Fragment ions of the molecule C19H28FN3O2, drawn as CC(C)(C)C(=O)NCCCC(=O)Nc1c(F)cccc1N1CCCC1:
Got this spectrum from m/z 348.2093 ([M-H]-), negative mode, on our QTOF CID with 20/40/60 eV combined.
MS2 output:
large [30-100%] at m/z 100.0774,328.2038,348.2103.
medium [5-30%] at m/z 135.0376,140.1082,168.1031,179.0992.
small [0-5%] at m/z 113.0969.
